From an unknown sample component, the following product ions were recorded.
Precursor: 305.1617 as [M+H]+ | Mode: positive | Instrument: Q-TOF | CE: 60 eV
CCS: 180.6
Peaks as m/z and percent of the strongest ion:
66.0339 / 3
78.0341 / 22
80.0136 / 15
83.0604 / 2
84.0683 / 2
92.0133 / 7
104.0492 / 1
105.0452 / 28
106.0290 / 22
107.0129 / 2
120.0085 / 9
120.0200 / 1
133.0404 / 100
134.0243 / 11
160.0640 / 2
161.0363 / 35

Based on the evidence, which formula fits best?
C15H20N4O3
2D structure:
Cc1noc2ncc(C(=O)N3CCN(CC(C)O)CC3)cc12
